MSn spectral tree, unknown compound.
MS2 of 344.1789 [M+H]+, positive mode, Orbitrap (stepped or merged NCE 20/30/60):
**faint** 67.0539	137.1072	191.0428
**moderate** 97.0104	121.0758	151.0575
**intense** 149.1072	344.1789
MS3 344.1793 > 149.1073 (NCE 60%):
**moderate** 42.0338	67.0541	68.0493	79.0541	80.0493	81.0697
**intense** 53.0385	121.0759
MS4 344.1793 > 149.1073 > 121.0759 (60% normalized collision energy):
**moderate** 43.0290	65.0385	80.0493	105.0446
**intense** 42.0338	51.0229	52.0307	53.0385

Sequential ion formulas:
C19H26N3OS+ -(C10H13NOS)-> C9H13N2+ -(C2H4)-> C7H9N2+
Which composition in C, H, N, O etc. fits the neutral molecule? C19H25N3OS
Tentative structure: Cn1nc(CNC(=O)C2(c3cccs3)CCCC2)c2c1CCCC2
